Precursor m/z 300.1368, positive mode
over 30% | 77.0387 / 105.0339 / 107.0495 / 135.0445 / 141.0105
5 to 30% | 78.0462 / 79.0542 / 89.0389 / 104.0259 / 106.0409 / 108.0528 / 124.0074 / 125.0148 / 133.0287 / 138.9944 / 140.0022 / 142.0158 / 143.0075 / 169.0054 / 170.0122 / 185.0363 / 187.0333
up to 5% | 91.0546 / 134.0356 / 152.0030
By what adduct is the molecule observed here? [M+H]+
MolecularFormula: C15H22ClNO3
Peak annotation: 141.0105 C7H6ClO+, 135.0445 C8H7O2+, 107.0495 C7H7O+
RDBE: 5
Can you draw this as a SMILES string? COc1ccc(CNC2CCC(O)CC2)c(Cl)c1OC
Which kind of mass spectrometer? Bruker timsTOF Pro 2
CE: 60 eV
CCS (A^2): 172.2
